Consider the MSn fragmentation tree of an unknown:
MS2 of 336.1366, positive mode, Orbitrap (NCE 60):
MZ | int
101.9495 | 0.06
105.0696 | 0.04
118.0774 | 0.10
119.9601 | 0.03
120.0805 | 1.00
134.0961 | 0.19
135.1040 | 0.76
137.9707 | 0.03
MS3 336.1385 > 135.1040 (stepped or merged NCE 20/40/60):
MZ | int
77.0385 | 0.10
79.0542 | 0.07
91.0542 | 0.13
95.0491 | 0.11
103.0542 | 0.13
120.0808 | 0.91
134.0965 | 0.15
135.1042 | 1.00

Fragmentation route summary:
C16H22N3O3S+ -(C7H9N2O3S)-> C9H13N+
{"adduct": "[M+H]+", "formula": "C16H21N3O3S", "smiles": "CNC(=O)c1cc(S(=O)(=O)N(C)c2cccc(C)c2C)cn1C"}
